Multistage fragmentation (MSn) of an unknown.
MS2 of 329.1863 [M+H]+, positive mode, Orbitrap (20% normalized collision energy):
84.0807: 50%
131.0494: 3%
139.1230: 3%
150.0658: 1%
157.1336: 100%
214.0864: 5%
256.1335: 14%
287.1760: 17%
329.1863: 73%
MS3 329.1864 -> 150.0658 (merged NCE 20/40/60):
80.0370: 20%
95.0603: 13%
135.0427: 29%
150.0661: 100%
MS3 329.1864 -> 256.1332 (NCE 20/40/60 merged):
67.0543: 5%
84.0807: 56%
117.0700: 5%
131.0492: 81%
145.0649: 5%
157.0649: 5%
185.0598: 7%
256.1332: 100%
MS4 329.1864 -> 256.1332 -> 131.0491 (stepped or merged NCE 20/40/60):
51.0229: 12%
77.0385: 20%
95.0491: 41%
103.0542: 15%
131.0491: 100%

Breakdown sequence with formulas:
C19H25N2O3+ -(C3H7NO)-> C16H18NO2+ -(C7H11NO)-> C9H7O+
1. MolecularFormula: C19H24N2O3
2. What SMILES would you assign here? CC(=O)N(C)C1CCN(C(=O)CCc2cc3ccccc3o2)CC1
